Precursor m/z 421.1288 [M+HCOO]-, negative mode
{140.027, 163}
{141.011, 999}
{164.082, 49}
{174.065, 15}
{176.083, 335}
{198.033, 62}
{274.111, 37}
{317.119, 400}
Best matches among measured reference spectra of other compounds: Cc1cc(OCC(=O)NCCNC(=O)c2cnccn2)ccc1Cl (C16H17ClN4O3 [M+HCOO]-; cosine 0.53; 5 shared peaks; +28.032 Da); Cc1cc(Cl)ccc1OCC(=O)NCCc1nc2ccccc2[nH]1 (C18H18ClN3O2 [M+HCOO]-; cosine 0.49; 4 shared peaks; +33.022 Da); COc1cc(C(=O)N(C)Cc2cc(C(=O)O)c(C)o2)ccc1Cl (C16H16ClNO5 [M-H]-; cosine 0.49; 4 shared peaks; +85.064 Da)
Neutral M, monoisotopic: 376.1302
Formulas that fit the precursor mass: C18H21ClN4O3 (+1.0 ppm), C16H17FN6O4 (+2.8 ppm), C14H19F3N6OS (+3.4 ppm), C13H29O8PS (-3.9 ppm); 125 CHNOPSFCl formulas within 10 ppm
Which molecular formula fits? C18H21ClN4O3
Top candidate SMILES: Cc1cc(Cl)ccc1OCC(=O)NCC1CCn2ncc(C(N)=O)c2C1
Instrument: Bruker timsTOF Pro 2
CE: 40 eV
Collision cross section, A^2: 195.6
